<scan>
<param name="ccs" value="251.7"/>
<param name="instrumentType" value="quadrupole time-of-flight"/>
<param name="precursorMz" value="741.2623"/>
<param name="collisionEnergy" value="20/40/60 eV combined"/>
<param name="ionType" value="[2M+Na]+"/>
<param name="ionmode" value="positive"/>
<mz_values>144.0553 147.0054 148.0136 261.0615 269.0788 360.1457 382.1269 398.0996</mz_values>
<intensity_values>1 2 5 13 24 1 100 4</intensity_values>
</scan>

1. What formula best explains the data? C19H21NO6
2. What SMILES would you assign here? Cc1ccc(OCc2ccc(C(=O)N3CCOCC3C(=O)O)o2)c(C)c1
